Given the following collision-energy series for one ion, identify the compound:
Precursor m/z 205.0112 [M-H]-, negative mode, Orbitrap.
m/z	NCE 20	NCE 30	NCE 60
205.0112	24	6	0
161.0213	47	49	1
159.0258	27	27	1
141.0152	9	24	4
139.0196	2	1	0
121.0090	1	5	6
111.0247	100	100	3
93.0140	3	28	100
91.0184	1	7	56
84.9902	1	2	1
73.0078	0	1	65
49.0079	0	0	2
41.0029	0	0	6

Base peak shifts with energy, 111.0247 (C6H4FO-) first, then 93.0140 (C6H2F-) at the top of the ramp.
1. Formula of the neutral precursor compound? C8H5F3O3
2. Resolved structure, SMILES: O=C(O)c1ccc(OC(F)F)c(F)c1
3. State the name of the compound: 4-(difluoromethoxy)-3-fluorobenzoic acid
